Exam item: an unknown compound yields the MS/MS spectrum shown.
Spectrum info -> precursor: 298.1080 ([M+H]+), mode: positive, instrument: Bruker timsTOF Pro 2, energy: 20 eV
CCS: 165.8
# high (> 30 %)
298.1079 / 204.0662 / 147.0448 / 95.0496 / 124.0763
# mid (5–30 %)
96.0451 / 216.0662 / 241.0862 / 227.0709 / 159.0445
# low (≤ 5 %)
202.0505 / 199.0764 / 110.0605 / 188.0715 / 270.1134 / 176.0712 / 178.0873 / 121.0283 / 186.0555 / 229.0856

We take [M+H]+, so the intact neutral weighs 298.1080 - 1.0073 = 297.1007 Da.
Within 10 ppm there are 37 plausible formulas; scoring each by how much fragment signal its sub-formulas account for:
C10H15N7O2S -0.2 ppm, 100%
C17H15NO4 +2.1 ppm, 100%
C12H16ClN5O2 +5.0 ppm, 100%
C11H16N5O3P +5.5 ppm, 100%
Tied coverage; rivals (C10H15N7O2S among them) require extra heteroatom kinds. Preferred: C17H15NO4, +2.1 ppm, RDBE 11.
With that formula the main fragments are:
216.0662 C12H10NO3+, loss of C5H6O
204.0662 C11H10NO3+, loss of C6H6O
202.0505 C11H8NO3+, loss of C6H8O
147.0448 C9H7O2+, loss of C8H9NO2
124.0763 C7H10NO+, loss of C10H6O3
95.0496 C6H7O+, loss of C11H9NO3
Bond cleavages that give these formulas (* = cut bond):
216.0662 *CN(C)C(=O)c1cc(=O)c2ccccc2o1
204.0662 *N(C)C(=O)c1cc(=O)c2ccccc2o1
202.0505 *N(C)C(=O)c1cc(=O)c2ccccc2o1
147.0448 *c1cc(=O)c2ccccc2o1
Solution: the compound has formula C17H15NO4 and SMILES Cc1ccc(CN(C)C(=O)c2cc(=O)c3ccccc3o2)o1.
